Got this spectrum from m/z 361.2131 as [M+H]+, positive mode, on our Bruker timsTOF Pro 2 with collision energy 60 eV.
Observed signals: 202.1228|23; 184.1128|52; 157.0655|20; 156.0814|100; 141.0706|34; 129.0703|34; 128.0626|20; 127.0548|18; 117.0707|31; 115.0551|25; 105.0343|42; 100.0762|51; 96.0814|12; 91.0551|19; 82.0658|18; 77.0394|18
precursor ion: C20H29N2O4+
fragments: 184.1128 C13H14N+; 156.0814 C11H10N+; 141.0706 C11H9+; 105.0343 C7H5O+; 100.0762 C5H10NO+
formula: C20H28N2O4
groups: alcohol; urea; benzene ring; piperidine
smiles: C1CC(CO)OC1CNC(=O)N1CCCC2OC(c3ccccc3)CC21
